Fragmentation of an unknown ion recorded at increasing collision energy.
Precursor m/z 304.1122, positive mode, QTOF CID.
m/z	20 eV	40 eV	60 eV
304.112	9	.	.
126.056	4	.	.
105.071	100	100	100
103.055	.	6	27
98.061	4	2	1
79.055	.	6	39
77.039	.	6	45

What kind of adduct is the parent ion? [M+H]+. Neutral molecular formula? C15H17N3O2S. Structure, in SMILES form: C(c1nnc(SCc2cccc(C)c2)o1)N1CCCC1=O.
